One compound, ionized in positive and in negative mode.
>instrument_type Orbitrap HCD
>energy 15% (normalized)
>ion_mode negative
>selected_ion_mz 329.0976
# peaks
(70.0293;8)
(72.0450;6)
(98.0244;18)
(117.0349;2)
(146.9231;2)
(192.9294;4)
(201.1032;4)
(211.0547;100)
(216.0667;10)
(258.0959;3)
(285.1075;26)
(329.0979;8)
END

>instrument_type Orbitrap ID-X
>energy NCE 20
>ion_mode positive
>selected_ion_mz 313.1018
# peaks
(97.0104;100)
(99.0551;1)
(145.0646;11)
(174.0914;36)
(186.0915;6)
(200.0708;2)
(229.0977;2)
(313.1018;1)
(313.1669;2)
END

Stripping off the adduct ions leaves 330.1049 from 329.0976 as [M-H]-, 330.1051 from 313.1018 as [M+H-H2O]+.
Assigned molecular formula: C17H18N2O3S. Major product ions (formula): from the [M-H]- precursor, 285.1075 C16H17N2OS-; 216.0667 C12H10NO3-; 211.0547 C9H11N2O2S-; 98.0244 C4H4NO2-; 72.0450 C3H6NO-. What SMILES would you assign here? CC(O)(CNC(=O)NCc1cccs1)c1cc2ccccc2o1.
